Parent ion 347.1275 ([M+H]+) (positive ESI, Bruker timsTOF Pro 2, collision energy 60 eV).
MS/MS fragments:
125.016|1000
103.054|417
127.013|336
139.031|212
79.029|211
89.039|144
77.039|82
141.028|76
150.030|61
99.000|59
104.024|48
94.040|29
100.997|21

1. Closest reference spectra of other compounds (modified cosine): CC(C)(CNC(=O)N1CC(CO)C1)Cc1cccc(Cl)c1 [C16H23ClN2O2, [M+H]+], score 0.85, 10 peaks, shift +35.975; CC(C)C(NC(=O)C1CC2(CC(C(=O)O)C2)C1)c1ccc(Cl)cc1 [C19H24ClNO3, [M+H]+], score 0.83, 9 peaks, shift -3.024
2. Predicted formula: C17H19ClN4O2
3. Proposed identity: N2-[3-(3-chlorophenyl)-2,2-dimethylpropyl]pyrazine-2,3-dicarboxamide
4. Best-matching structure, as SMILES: CC(C)(CNC(=O)c1nccnc1C(N)=O)Cc1cccc(Cl)c1
